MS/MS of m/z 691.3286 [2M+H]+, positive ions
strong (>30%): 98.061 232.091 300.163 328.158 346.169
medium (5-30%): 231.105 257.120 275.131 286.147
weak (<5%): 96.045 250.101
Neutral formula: C17H20FN5O2
Key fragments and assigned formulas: 286.147 C15H17FN5+; 275.131 C14H16FN4O+; 257.120 C14H14FN4+; 98.061 C5H8NO+
Assigned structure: CC(C)c1nc(C(=O)NC2CCN(C)C2=O)nn1-c1ccccc1F
What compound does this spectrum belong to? 1-(2-fluorophenyl)-N-(1-methyl-2-oxopyrrolidin-3-yl)-5-(propan-2-yl)-1H-1,2,4-triazole-3-carboxamide
Instrument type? Bruker timsTOF Pro 2
Which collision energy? 60 eV
CCS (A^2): 249.7
